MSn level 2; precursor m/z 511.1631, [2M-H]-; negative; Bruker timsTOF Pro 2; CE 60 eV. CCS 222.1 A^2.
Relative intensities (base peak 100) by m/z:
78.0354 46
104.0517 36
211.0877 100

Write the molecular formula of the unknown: C14H12N2O3
Fragment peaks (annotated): 211.0877 C13H11N2O-, 104.0517 C7H6N-, 78.0354 C5H4N-
Molecular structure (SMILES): O=C(NC(C(=O)O)c1ccccc1)c1ccncc1
